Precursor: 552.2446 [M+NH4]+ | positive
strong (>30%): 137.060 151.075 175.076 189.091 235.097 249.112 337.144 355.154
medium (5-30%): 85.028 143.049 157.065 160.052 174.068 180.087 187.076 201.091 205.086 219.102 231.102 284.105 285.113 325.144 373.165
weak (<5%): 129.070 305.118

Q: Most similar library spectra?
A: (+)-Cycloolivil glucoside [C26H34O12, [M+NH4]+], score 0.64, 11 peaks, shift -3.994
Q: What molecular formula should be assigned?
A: C27H34O11
Q: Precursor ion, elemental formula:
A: C27H38NO11+
Q: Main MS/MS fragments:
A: 355.154 C21H23O5+; 249.112 C14H17O4+; 235.097 C13H15O4+; 189.091 C12H13O2+; 137.060 C8H9O2+
Q: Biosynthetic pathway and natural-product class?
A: Shikimates and Phenylpropanoids > Lignans > Furofuranoid lignans
Q: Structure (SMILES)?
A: COc1ccc(C2OCC3C(c4ccc(OC5OC(CO)C(O)C(O)C5O)c(OC)c4)OCC23)cc1OC
Q: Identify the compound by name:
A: Phillyrin
Q: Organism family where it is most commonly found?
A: Oleaceae
Q: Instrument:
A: Orbitrap ID-X
Q: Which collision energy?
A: stepped or merged NCE 15/20/60
